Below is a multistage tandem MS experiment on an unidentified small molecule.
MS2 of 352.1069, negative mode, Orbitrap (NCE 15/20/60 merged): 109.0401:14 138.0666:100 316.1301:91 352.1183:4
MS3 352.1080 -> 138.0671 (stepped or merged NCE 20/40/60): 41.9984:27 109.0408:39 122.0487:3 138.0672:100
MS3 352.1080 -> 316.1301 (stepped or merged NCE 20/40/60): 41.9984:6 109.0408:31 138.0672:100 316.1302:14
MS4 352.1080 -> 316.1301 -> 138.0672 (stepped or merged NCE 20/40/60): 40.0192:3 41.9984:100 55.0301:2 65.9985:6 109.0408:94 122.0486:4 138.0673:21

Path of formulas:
C16H19ClN3O4- -(C10H11ClO3)-> C6H8N3O-
C16H19ClN3O4- -(ClH)-> C16H18N3O4- -(C10H10O3)-> C6H8N3O-
Question: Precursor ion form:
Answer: [M+Cl]-
Question: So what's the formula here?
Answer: C16H19N3O4
Question: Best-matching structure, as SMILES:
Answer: c1(CNC(=O)Cc2ccc(OC)c(OC)c2)nc(=O)cc(C)[nH]1
